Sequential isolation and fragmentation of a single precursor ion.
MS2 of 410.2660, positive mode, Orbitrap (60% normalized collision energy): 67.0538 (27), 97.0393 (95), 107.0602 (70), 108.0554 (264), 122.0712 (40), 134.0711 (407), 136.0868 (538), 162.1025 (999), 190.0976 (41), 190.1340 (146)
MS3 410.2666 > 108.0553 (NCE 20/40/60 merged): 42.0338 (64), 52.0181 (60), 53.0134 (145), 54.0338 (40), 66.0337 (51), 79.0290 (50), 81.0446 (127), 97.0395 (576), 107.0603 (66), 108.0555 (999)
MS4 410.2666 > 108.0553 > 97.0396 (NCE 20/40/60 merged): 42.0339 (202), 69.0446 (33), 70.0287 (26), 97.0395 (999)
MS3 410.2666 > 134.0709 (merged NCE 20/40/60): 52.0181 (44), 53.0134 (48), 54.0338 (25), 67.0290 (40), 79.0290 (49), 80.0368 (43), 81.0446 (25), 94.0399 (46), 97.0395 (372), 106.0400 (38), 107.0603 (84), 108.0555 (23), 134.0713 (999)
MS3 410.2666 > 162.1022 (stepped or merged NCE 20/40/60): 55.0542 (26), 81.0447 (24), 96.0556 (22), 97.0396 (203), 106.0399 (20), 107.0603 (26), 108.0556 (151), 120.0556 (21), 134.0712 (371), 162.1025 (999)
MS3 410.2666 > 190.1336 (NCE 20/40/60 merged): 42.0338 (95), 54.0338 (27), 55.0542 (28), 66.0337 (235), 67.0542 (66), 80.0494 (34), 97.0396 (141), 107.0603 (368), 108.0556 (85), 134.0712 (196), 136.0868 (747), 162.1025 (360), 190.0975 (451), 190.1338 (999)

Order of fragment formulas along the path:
C22H32N7O+ -(C17H26N4O)-> C5H6N3+
C22H32N7O+ -(C15H24N4O)-> C7H8N3+
C22H32N7O+ -(C13H20N4O)-> C9H12N3+
C22H32N7O+ -(C11H16N4O)-> C11H16N3+
Adduct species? [M+H]+. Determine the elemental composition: C22H31N7O. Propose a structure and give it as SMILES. Cc1cc(N2CCC(N(C)C(=O)C3CCCN(c4ncccn4)C3)CC2)nc(C)n1.
